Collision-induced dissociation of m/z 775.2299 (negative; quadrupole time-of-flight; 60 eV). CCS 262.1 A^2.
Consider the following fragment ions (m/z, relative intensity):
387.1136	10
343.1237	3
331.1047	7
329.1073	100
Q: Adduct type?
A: [2M-H]-
Q: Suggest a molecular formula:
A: C20H21ClN2O4
